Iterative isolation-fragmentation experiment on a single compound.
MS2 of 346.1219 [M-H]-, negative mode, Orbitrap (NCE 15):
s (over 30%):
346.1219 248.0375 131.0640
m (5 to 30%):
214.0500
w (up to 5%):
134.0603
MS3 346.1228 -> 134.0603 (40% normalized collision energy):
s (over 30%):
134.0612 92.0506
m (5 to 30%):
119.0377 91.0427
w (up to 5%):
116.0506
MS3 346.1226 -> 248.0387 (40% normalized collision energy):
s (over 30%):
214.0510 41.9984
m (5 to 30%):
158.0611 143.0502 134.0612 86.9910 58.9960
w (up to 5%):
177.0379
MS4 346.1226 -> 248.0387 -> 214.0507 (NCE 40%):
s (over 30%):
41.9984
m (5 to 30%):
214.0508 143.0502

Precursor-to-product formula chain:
C17H20N3O3S- -(C9H12N2O2S)-> C8H8NO-
C17H20N3O3S- -(C5H10N2)-> C12H10NO3S- -(H2S)-> C12H8NO3-
Formula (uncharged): C17H21N3O3S
Structure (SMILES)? CCN=C1SC(CC(=O)Nc2ccc(C(C)=O)cc2)C(=O)N1CC
